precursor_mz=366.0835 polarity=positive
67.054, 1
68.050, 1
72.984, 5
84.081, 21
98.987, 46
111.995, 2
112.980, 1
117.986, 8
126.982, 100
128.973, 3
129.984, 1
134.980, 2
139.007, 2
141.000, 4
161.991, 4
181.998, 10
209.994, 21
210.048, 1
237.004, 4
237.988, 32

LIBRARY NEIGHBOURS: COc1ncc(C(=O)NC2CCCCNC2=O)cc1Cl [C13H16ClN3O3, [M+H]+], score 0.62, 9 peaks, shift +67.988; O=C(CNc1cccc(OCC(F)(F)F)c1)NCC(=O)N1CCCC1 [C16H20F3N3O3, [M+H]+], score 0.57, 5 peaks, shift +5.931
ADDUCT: [M+H]+
FORMULA: C14H15ClF3N3O3
PRECURSOR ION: C14H16ClF3N3O3+
FRAGMENTS: 237.988 C8H4ClF3NO2+, 237.004 C8H5ClF3N2O+, 209.994 C7H4ClF3NO+, 181.998 C6H4ClF3N+, 161.991 C6H3ClF2N+, 84.081 C5H10N+
GROUPS: amide; lactam; pyridine; trifluoromethyl; aryl chloride
SMILES: FC(F)(F)COc1ncc(C(=O)NC2CCCCNC2=O)cc1Cl
NAME: 5-chloro-N-(2-oxoazepan-3-yl)-6-(2,2,2-trifluoroethoxy)pyridine-3-carboxamide
INSTRUMENT: Bruker timsTOF Pro 2
COLLISION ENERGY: 60 eV
CCS: 244.7
